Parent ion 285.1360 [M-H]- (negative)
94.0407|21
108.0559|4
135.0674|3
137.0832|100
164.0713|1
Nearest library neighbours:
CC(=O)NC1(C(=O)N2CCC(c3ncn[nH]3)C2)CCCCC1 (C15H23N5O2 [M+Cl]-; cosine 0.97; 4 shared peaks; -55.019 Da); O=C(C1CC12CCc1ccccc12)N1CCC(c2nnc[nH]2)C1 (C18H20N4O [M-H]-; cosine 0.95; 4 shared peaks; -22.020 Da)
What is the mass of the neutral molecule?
286.1430
Formulas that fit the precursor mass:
C7H20ClFN8O (0.0 ppm), C15H18N4O2 (+1.1 ppm), C10H21F3N4S (-2.2 ppm), C10H18F4N4O (+5.6 ppm), C8H15FN10O (+6.4 ppm); 24 CHNOPSFCl formulas within 10 ppm
Give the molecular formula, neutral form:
C15H18N4O2
What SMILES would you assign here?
Cc1ccc(C(=O)N2CCC(c3nnc[nH]3)C2)c(O)c1C
MS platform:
Bruker timsTOF Pro 2
Energy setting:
40 eV
Collision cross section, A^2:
167.6
